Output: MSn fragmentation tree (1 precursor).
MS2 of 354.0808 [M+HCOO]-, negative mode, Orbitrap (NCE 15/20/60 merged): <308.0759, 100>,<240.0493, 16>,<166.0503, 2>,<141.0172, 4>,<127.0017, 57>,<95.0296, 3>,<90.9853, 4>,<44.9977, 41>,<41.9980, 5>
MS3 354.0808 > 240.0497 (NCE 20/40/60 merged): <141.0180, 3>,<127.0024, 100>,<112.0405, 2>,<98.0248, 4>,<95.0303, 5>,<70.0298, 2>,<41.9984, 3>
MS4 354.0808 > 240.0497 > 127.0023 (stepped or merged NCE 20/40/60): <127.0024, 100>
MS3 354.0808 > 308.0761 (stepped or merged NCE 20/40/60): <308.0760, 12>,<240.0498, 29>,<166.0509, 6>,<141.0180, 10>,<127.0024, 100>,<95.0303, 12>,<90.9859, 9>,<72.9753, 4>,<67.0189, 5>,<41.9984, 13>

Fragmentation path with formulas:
C16H17FNO5S- -(C5H6O3)-> C11H11FNO2S- -(C5H7NO2)-> C6H4FS-
C16H17FNO5S- -(CH2O2)-> C15H15FNO3S-
1. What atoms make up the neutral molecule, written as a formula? C15H16FNO3S
2. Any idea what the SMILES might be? OC(C)(CNC(=O)CSc1ccc(F)cc1)c1ccco1
